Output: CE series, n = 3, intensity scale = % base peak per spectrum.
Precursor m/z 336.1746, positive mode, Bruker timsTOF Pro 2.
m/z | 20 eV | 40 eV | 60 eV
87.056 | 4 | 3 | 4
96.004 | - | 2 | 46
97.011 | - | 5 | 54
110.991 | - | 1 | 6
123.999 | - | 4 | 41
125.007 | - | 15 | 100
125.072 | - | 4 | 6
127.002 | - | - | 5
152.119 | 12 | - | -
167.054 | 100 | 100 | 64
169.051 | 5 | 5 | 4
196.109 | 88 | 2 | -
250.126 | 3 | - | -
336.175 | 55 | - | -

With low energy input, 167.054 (C9H11OS+) is the prominent product ion; with high energy input, 125.007 (C6H5OS+) is.
ADDUCT	[M+H]+
FRAGMENTS	196.109 C9H14N3O2+; 167.054 C9H11OS+; 152.119 C8H14N3+; 125.007 C6H5OS+; 97.011 C5H5S+; 96.004 C5H4S+
FORMULA	C17H25N3O2S
SMILES	CC(C)Cc1ccc(C(=O)N2CCC(N3CCNC3=O)CC2)s1
